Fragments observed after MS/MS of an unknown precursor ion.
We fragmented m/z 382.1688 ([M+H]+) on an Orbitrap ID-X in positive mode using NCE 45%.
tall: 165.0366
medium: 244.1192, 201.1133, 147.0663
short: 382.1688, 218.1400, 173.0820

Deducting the [M+H]+ adduct from the precursor gives 382.1688 - 1.0073 = 381.1615 Da.
Only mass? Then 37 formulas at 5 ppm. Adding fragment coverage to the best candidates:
C20H23N5OS -2.1 ppm, 100%
C12H25ClFN9S -2.9 ppm, 87%
C14H28ClF4N3S -3.5 ppm, 92%
C20H28FNOS2 +5.0 ppm, 87%
Peak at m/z 147.0663: consistent with C7H7N4+ from C20H23N5OS, impossible for C14H28ClF4N3S.
best_formula=C20H23N5OS ppm_error=-2.1 rdbe=12
Reading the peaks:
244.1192 C12H14N5O+, loss of C8H10S
201.1133 C11H13N4+, loss of C9H11NOS
165.0366 C9H9OS+, loss of C11H15N5
147.0663 C7H7N4+, loss of C13H17NOS
Substructures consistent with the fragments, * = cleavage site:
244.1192 *C(=O)NC1CCN(c2nnc3ccccn23)CC1
201.1133 *C1CCN(c2nnc3ccccn23)CC1
165.0366 *C(=O)c1cc2c(s1)CCCC2
The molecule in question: N-(1-{[1,2,4]TRIAZOLO[4,3-A]PYRIDIN-3-YL}PIPERIDIN-4-YL)-4,5,6,7-TETRAHYDRO-1-BENZOTHIOPHENE-2-CARBOXAMIDE (C20H23N5OS), SMILES O=C(NC1CCN(c2nnc3ccccn23)CC1)c1cc2c(s1)CCCC2.
